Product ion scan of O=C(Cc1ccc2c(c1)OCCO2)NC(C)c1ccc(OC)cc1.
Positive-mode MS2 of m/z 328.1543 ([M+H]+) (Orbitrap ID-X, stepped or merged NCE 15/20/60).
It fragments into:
strong (>30%): 135.0801 [C9H11O+]
medium (5-30%): 105.0694 [C8H9+] 194.0811 [C10H12NO3+] 149.0594 [C9H9O2+] 79.0538 [C6H7+] 103.0538 [C8H7+]
weak (<5%): 120.0565 [C8H8O+] 44.0493 [C2H6N+]
